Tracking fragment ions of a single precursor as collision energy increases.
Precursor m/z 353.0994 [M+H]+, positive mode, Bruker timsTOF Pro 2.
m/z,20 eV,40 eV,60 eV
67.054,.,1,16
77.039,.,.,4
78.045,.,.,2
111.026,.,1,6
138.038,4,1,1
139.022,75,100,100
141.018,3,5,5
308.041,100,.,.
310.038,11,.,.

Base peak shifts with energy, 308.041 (C14H14NO3S2+) first, then 139.022 (C7H7OS+) at the top of the ramp.
Q: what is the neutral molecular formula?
C16H20N2O3S2
Suggested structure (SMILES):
c1(CNC(=O)c2cc(C)c(C)s2)ccccc1S(=O)(=O)N(C)C
